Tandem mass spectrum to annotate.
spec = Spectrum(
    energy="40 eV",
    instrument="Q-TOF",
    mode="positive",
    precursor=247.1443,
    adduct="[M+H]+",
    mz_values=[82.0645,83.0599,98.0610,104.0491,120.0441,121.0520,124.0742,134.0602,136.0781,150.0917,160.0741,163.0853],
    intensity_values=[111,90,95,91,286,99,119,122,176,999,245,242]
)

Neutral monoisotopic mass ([M+H]+): 247.1443 - 1.0073 = 246.1370 Da
At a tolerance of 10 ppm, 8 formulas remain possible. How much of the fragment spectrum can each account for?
C14H18N2O2 +0.8 ppm, 93%
C7H18N8S -2.0 ppm, 56%
C9H19ClN6 +4.3 ppm, 68%
C7H15FN8O +7.1 ppm, 79%
On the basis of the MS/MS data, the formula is C14H18N2O2 (+0.8 ppm; 7 rings and double bonds).
Interpreting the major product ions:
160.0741 C10H10NO+, loss of C4H9NO
83.0599 C4H7N2+, loss of C10H12O2
The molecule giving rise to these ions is CCc1c(C(C)NCC(N)=O)oc2ccccc12 (C14H18N2O2).
